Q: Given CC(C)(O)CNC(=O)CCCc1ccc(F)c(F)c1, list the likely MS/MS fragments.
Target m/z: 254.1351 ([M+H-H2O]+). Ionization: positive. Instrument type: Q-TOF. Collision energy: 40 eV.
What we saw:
+++ >30%: m/z 127.0355
++ 5-30%: m/z 72.0808, 165.0513, 145.0450
+ <5%: m/z 164.0433, 183.0617, 141.0510
